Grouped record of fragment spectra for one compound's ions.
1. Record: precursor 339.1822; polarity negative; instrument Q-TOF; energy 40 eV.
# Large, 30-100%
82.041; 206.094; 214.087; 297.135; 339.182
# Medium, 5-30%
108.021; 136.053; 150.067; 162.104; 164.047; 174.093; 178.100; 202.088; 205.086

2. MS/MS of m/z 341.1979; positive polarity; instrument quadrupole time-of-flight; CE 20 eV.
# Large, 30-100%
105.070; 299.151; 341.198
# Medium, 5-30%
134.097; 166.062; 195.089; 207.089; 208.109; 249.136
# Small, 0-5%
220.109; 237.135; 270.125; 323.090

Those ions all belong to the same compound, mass 340.1895 from 339.1822 as [M-H]-; 340.1906 from 341.1979 as [M+H]+.
- Elemental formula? C19H24N4O2
- Key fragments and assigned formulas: from the [M+H]+ precursor, 299.151 C16H19N4O2+; 208.109 C10H14N3O2+; 166.062 C7H8N3O2+; 134.097 C9H12N+; 105.070 C8H9+
- Best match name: 1-[(4-methylphenyl)methyl]-5-oxo-N-[1-(propan-2-yl)-1H-pyrazol-5-yl]pyrrolidine-3-carboxamide
- Assigned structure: Cc1ccc(CN2CC(C(=O)Nc3ccnn3C(C)C)CC2=O)cc1
